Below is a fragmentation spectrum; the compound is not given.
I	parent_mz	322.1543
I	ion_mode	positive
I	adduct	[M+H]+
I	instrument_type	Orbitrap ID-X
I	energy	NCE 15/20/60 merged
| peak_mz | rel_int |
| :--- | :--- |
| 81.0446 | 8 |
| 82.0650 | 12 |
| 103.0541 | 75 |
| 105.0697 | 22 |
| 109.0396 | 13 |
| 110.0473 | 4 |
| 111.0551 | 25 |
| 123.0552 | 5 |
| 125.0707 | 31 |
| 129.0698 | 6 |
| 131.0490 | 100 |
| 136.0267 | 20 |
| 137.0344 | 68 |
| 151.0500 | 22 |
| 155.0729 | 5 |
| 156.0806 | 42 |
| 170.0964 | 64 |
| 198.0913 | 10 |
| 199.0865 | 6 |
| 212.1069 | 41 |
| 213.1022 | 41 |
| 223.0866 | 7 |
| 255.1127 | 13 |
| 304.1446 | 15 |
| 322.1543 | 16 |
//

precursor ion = C19H20N3O2+
fragments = 170.0964 C12H12N+; 156.0806 C11H10N+; 137.0344 C6H5N2O2+; 131.0490 C9H7O+; 103.0541 C8H7+
formula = C19H19N3O2
rdbe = 12
groups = amide, methoxy, benzene ring, pyridine
smiles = COc1ncccc1NC(=O)CC(c1ccccc1)n1cccc1
name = N-(2-methoxypyridin-3-yl)-3-phenyl-3-(1H-pyrrol-1-yl)propanamide
